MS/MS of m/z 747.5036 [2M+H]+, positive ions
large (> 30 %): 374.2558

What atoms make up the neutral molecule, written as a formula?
C20H31N5O2
Which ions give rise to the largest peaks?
374.2558 C20H32N5O2+
Which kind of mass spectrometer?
Bruker timsTOF Pro 2
CE:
20 eV
Collision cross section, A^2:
277.3
